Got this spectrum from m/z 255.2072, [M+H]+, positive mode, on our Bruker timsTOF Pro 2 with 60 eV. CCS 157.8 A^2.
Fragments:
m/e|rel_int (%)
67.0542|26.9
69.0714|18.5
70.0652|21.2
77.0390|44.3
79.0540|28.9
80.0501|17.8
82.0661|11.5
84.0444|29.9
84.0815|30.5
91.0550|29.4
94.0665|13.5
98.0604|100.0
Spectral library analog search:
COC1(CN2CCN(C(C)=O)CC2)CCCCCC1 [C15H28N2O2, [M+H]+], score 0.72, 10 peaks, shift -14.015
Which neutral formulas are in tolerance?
C14H26N2O2 (+1.9 ppm), C7H23FN8O (+8.0 ppm)
Anyone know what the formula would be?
C14H26N2O2
Key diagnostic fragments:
70.0652 = pyrrolinium (proline/pyrrolidine immonium)
RDBE:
3
Deduced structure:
CC(C)(C)N1CC(CNCC2(O)CCC2)CC1=O
